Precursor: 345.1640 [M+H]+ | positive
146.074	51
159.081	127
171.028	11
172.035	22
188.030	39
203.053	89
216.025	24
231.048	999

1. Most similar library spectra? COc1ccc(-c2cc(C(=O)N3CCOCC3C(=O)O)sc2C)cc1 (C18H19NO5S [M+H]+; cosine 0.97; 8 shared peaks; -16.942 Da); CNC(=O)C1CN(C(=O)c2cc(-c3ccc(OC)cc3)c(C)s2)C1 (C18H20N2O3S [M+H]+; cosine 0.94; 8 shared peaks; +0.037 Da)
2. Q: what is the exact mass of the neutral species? 344.1558
3. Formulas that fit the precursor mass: C14H27F2O5P (+0.9 ppm), C19H24N2O2S (+2.5 ppm), C18H26ClFO3 (+3.7 ppm), C11H28N4O4S2 (+4.4 ppm); 63 CHNOPSFCl formulas within 10 ppm
4. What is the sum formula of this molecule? C19H24N2O2S
5. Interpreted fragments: 231.048 C13H11O2S+; 203.053 C12H11OS+; 188.030 C11H8OS+
6. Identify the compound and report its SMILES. COc1ccc(-c2cc(C(=O)N3CCC(N)CC3C)sc2C)cc1
7. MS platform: Bruker timsTOF Pro 2
8. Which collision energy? 40 eV
9. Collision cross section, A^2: 189.9
